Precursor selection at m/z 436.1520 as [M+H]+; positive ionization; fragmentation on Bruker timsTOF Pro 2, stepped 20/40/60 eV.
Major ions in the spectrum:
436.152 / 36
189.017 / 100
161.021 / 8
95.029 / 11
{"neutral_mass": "435.1440", "precursor_ion": "C18H25F3N3O4S+", "fragments": "161.021 C7H4F3O+", "formula": "C18H24F3N3O4S", "rdbe": "7", "groups": "amide, sulfonamide, benzene ring, piperazine, trifluoromethyl", "smiles": "O=C(c1ccc(OC(F)(F)F)cc1)N1CCN(S(=O)(=O)N2CCCCCC2)CC1", "name": "1-({4-[4-(trifluoromethoxy)benzoyl]piperazin-1-yl}sulfonyl)azepane"}
